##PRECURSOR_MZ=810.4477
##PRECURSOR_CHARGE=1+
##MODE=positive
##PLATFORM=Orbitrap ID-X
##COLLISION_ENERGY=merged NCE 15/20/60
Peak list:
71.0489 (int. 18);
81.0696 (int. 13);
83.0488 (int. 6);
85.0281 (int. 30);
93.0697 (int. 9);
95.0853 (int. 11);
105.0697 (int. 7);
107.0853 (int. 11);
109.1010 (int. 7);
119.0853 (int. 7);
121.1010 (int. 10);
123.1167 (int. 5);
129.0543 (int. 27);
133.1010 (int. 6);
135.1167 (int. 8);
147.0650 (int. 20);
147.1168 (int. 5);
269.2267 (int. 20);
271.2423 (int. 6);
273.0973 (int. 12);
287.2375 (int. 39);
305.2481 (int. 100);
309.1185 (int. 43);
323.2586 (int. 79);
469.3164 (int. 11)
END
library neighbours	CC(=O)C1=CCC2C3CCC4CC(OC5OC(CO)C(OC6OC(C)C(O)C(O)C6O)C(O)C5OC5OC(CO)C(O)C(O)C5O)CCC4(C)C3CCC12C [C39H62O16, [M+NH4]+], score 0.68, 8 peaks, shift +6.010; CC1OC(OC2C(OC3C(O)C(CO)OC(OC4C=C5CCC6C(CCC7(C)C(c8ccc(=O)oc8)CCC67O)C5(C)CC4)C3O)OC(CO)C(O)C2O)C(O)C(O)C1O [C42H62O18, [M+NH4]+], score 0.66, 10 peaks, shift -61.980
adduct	[M+NH4]+
formula	C38H64O17
precursor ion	C38H68NO17+
fragments	323.2586 C20H35O3+, 309.1185 C12H21O9+, 305.2481 C20H33O2+, 287.2375 C20H31O+, 269.2267 C20H29+, 147.0650 C6H11O4+, 129.0543 C6H9O3+, 85.0281 C4H5O2+
class	Prenol lipids / Terpene glycosides
groups	alcohol; glycoside
smiles	CC1OC(OC2C(CO)OC(OC3CCC4(C)C5CCC(C)(C(CO)OC6OC(CO)C(O)C(O)C6O)CC5=CCC4C3(C)C)C(O)C2O)C(O)C(O)C1O
